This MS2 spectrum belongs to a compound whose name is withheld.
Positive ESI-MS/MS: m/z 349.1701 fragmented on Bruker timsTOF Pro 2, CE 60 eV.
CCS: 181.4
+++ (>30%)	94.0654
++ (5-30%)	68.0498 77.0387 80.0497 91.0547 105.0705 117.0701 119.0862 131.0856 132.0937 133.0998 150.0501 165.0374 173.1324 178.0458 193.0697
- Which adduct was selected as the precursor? [M+H]+
- Precursor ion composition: C17H25N4O2S+
- Annotate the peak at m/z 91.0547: C7H7+
- Mass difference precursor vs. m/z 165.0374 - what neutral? C8H16N4O
- Do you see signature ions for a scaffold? 77.0387 = phenyl
- Provide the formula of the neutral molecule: C17H24N4O2S
- What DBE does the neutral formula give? 8
- Predicted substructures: benzene ring
- Write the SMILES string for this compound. Cc1ccc(C(C)(C)C)cc1S(=O)(=O)C(C)c1nnnn1C1CC1
